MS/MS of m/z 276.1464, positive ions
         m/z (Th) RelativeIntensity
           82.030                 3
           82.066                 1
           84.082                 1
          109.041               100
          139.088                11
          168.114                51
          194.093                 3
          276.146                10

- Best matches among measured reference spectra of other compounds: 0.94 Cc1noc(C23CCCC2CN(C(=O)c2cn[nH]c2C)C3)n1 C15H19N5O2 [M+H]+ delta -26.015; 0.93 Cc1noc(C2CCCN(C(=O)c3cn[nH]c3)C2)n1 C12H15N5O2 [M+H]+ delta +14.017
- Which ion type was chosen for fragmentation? [M+H]+
- Candidate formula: C13H17N5O2
- In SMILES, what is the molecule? Cc1noc(C2CCCN(C(=O)c3cn[nH]c3C)C2)n1
- Which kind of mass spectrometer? Bruker timsTOF Pro 2
- Energy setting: 20/40/60 eV combined
- Collision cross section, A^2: 160.2
